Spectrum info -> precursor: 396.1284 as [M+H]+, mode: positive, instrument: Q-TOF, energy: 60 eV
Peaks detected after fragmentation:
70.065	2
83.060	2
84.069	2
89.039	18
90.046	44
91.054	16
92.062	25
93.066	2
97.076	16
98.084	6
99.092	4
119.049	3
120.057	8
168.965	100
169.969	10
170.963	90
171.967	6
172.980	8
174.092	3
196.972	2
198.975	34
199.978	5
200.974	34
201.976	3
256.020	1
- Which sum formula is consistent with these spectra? C18H26BrN3O2
- Molecular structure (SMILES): COc1ccc(Br)cc1CN1CCN(CC(=O)N2CCCC2)CC1
